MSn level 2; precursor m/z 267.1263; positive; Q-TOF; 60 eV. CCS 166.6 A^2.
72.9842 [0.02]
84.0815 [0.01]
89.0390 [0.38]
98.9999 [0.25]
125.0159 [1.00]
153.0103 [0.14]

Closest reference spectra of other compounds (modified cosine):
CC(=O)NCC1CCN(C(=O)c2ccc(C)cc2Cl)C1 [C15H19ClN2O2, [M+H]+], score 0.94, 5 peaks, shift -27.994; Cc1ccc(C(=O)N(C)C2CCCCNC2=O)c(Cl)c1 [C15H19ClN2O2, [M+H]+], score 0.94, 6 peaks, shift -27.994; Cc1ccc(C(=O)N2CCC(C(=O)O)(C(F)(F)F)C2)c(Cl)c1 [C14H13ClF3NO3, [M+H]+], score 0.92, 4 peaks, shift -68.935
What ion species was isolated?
[M+H]+
Neutral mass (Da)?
266.1186
Candidate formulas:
C9H16F2N4O3 (-0.1 ppm), C14H19ClN2O (+1.6 ppm), C12H24ClO2P (-4.6 ppm); 17 CHNOPSFCl formulas within 10 ppm
Formula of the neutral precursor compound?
C14H19ClN2O
Can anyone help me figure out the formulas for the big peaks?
153.0103 C8H6ClO+; 125.0159 C7H6Cl+; 89.0390 C7H5+
What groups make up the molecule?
amide, secondary amine, benzene ring, piperidine, aryl chloride
Putative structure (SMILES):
Cc1cc(C(=O)N(C)C2CCNCC2)ccc1Cl
